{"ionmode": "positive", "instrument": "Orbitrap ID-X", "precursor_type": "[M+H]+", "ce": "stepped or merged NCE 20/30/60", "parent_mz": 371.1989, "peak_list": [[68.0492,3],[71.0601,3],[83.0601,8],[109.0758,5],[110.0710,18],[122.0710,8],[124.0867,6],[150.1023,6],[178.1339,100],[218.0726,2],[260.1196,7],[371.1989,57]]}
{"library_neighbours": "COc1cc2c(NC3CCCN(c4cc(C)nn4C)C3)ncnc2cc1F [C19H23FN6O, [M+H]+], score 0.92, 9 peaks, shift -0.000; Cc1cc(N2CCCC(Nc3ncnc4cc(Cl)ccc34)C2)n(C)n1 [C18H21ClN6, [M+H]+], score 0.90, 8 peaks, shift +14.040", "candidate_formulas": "C15H28F2N2O6 (+0.2 ppm), C19H23FN6O (-0.3 ppm), C18H30N2O4S (-2.7 ppm); 32 CHNOPSFCl formulas within 5 ppm", "formula": "C19H23FN6O", "smiles": "O(C)c1ccc2c(NC3CCCN(c4cc(C)nn4C)C3)ncnc2c1F"}
